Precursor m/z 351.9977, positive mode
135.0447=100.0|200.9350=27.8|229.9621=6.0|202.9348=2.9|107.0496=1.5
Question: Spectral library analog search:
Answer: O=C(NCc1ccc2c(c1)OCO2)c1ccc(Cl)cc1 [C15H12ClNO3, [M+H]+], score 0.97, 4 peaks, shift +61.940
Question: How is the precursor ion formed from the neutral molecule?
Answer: [M+H]+
Question: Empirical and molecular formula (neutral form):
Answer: C15H11BrFNO3
Question: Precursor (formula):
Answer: C15H12BrFNO3+
Question: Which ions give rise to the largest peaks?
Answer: 229.9621 C8H6BrFNO+; 200.9350 C7H3BrFO+
Question: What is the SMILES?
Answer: c1(Br)ccc(C(=O)NCc2ccc3c(c2)OCO3)c(F)c1
Question: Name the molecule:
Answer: N-[(1,3-dioxaindan-5-yl)methyl]-4-bromo-2-fluorobenzamide
Question: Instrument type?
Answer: Bruker timsTOF Pro 2
Question: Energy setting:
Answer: 20 eV
Question: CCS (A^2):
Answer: 245.2
